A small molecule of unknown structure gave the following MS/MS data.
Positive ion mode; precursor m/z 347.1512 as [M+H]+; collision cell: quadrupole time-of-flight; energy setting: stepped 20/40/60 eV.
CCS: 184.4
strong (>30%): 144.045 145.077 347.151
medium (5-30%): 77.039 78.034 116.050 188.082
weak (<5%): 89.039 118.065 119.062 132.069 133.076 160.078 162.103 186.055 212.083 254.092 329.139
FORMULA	C20H18N4O2
SMILES	Cc1onc(-c2ccccc2)c1C(=O)NCCc1cn2ccccc2n1
